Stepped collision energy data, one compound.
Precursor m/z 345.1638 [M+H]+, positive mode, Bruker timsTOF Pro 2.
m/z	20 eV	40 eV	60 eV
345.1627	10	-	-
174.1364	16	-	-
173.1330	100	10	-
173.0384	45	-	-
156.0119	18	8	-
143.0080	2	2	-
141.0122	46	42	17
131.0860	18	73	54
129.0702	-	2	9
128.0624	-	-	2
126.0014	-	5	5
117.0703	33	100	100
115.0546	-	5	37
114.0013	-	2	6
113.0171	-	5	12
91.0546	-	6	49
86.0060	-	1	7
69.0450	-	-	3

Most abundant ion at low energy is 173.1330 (C13H17+); at high energy it is 117.0703 (C9H9+).
1. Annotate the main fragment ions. 173.1330 C13H17+; 156.0119 C6H6NO2S+; 141.0122 C5H5N2OS+; 131.0860 C10H11+; 117.0703 C9H9+; 115.0546 C9H7+; 113.0171 C4H5N2S+; 91.0546 C7H7+
2. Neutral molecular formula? C19H24N2O2S
3. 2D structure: COCc1ncsc1C(=O)NC1CC(C)(C)CCc2ccccc21
